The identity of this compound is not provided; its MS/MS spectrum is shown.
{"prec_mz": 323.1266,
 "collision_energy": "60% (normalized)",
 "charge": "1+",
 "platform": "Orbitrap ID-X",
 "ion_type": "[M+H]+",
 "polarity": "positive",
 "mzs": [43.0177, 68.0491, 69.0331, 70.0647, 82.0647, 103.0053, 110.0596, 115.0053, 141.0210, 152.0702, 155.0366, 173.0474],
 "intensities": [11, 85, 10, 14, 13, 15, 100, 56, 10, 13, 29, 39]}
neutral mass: 322.1197
precursor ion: C15H20ClN4O2+
fragments: 115.0053 C4H4ClN2+, 110.0596 C6H8NO+, 68.0491 C4H6N+
formula: C15H19ClN4O2
rdbe: 8
groups: amide; pyrazole; aryl chloride
smiles: Cc1noc(C)c1CCC(=O)N1CC(Cn2cc(Cl)cn2)C1
